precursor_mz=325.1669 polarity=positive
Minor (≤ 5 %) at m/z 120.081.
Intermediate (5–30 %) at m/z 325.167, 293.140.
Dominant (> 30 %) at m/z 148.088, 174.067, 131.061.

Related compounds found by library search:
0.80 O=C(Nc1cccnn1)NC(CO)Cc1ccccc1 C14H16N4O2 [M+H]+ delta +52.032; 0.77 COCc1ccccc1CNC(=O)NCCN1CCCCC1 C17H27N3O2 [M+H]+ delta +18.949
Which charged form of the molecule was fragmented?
[M+H]+
Possible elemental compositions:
C15H21FN4O3 (-0.4 ppm), C10H22ClFN8O (+2.2 ppm), C18H20N4O2 (+3.1 ppm), C18H28OS2 (+4.5 ppm), C13H26FN2O4P (-5.5 ppm); 33 CHNOPSFCl formulas within 10 ppm
Formula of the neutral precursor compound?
C18H20N4O2
Which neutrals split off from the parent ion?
CH4O (methanol) to 293.140
Structure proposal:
COC(CNC(=O)NCc1cn2ccccc2n1)c1ccccc1
Give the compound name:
3-({imidazo[1,2-a]pyridin-2-yl}methyl)-1-(2-methoxy-2-phenylethyl)urea
Which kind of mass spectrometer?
Bruker timsTOF Pro 2
Which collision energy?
20 eV
CCS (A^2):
179.6
